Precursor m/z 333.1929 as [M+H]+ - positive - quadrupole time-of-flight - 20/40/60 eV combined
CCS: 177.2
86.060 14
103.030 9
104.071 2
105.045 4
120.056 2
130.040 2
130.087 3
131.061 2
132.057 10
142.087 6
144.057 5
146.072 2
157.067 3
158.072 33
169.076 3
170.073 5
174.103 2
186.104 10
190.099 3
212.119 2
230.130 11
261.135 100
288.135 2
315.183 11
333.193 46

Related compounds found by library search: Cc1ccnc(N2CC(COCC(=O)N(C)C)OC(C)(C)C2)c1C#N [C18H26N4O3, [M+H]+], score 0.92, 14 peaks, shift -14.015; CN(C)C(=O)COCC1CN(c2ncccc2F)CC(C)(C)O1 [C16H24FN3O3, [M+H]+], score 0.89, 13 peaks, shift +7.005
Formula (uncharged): C17H24N4O3
Annotate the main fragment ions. 315.183 C17H23N4O2+; 261.135 C13H17N4O2+; 230.130 C13H16N3O+; 158.072 C9H8N3+; 86.060 C4H8NO+
Molecular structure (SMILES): CN(C)C(=O)COCC1CN(c2ncccc2C#N)CC(C)(C)O1
